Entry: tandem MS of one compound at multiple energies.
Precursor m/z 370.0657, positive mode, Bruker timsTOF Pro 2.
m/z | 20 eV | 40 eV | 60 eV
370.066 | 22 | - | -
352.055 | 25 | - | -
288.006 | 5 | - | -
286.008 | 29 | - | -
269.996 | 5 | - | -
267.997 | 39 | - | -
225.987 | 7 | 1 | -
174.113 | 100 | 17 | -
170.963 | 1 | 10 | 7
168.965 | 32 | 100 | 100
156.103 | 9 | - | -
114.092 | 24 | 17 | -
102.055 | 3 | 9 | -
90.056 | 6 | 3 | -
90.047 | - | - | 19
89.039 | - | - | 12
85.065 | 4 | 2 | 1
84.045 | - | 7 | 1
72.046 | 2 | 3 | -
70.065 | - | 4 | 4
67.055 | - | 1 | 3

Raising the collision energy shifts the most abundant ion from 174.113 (C8H16NO3+) to 168.965 (C7H6Br+).
{"adduct": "[M+H]+", "formula": "C16H20BrNO4", "smiles": "O=C(O)CCN(C(=O)Cc1ccccc1Br)C1CCOCC1", "name": "3-[2-(2-bromophenyl)-N-(oxan-4-yl)acetamido]propanoic acid"}
